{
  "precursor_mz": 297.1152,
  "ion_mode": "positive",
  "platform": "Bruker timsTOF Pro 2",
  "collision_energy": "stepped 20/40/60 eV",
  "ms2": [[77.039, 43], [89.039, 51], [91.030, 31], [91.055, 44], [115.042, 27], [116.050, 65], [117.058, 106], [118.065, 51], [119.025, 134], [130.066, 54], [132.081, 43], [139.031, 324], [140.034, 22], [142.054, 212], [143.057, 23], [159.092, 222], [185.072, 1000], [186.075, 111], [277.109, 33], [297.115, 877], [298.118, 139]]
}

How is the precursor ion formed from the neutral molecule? [M+H]+
What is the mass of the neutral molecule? 296.1073
Empirical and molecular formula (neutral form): C16H13FN4O
Which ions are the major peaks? 277.109 C16H13N4O+; 185.072 C11H9N2O+; 139.031 C6H4FN2O+; 119.025 C6H3N2O+
Can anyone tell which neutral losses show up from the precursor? FH (hydrogen fluoride) to 277.109
Give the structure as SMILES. Cc1cc(C(=O)Nc2ccc(F)nc2)nn1-c1ccccc1
Compound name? N-(6-fluoropyridin-3-yl)-5-methyl-1-phenyl-1H-pyrazole-3-carboxamide
